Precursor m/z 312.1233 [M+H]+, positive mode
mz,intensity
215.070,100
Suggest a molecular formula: C18H17NO4
Top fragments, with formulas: 215.070 C13H11O3+
Any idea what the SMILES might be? o1c(CNCc2ccco2)ccc1-c1ccc(C(=O)OC)cc1
MS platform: Orbitrap ID-X
Energy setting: NCE 20
